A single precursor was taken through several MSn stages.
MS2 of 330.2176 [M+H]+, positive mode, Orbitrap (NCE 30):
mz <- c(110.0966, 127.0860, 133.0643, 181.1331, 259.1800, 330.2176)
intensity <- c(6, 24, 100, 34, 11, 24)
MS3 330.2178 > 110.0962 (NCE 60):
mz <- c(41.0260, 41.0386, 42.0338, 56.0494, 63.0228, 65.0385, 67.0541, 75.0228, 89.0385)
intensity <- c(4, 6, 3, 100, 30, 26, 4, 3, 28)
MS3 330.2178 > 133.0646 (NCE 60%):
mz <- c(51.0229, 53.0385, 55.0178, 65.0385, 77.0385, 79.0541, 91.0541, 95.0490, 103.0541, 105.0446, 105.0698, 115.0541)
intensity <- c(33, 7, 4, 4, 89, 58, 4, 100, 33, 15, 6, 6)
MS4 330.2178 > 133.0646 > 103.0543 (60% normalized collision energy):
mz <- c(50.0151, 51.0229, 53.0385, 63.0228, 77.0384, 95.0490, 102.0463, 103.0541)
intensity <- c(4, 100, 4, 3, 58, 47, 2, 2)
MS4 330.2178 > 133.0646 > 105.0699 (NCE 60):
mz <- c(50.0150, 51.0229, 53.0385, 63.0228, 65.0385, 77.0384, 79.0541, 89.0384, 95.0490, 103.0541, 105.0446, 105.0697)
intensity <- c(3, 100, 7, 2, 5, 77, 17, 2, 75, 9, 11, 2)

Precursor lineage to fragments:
C19H28N3O2+ -(C12H16N2O2)-> C7H12N+
C19H28N3O2+ -(C10H19N3O)-> C9H9O+ -(CH2O)-> C8H7+
C19H28N3O2+ -(C10H19N3O)-> C9H9O+ -(CO)-> C8H9+
Q: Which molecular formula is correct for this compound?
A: C19H27N3O2
Q: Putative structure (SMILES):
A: CCc1ccccc1C(=O)NC1CCN(C2CCN(C)C2=O)CC1
